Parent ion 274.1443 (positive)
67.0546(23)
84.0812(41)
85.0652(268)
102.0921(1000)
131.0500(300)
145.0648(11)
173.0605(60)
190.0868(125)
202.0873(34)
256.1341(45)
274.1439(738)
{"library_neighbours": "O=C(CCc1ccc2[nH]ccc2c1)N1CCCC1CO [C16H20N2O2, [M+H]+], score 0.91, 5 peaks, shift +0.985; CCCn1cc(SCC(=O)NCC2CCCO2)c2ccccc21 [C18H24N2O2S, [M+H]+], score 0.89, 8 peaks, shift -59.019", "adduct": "[M+H]+", "formula": "C16H19NO3", "fragments": "131.0500 C9H7O+, 102.0921 C5H12NO+, 85.0652 C5H9O+", "rdbe": "8", "smiles": "O=C(CCc1cc2ccccc2o1)NCC1CCCO1", "name": "3-(1-benzofuran-2-yl)-N-[(oxolan-2-yl)methyl]propanamide", "instrument": "Bruker timsTOF Pro 2", "collision_energy": "20 eV", "ccs": "159.7"}
